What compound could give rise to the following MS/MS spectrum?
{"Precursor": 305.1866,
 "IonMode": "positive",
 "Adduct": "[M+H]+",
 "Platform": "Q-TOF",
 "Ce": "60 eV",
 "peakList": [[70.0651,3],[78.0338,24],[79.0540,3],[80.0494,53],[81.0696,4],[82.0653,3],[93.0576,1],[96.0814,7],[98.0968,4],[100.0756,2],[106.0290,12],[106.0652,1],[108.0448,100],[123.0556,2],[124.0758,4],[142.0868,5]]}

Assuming [M+H]+, subtracting the adduct gives 305.1866 - 1.0073 = 304.1793 Da for the neutral.
10 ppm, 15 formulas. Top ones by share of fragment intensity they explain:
C10H24N8OS -0.2 ppm, 95%
C17H24N2O3 +2.1 ppm, 100%
C11H25N6O2P +5.5 ppm, 95%
With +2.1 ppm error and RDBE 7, C17H24N2O3 fits the fragments better than the alternatives.
Main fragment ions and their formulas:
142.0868 C7H12NO2+, loss of C10H13NO
124.0758 C7H10NO+, loss of C10H15NO2
108.0448 C6H6NO+, loss of C11H19NO2
106.0290 C6H4NO+, loss of C11H21NO2
98.0968 C6H12N+, loss of C11H13NO3
96.0814 C6H10N+, loss of C11H15NO3
81.0696 C6H9+, loss of C11H16N2O3
80.0494 C5H6N+, loss of C12H19NO3
78.0338 C5H4N+, loss of C12H21NO3
Fragment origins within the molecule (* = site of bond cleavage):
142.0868 *OC(=O)C1CCCN(*)C1C
108.0448 *C(=O)c1cccnc1
106.0290 *C(=O)c1cccnc1
98.0968 *C1CCCN(*)C1C
Our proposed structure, CC1C(C(=O)OC(C)(C)C)CCCN1C(=O)c1cccnc1, matches the formula C17H24N2O3.
